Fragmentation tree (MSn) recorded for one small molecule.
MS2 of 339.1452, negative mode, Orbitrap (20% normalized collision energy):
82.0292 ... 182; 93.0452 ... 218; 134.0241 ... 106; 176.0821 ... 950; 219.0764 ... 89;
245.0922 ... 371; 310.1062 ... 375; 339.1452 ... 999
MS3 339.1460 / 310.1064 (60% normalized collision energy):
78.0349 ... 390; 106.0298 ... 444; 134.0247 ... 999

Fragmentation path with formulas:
C18H19N4O3-, minus C2H5 gives C16H14N4O3-
Question: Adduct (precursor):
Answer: [M-H]-
Question: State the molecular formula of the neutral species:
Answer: C18H20N4O3
Question: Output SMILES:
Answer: CCOc1ccc(NC(=O)N2CCN(c3cccnc3)C(=O)C2)cc1
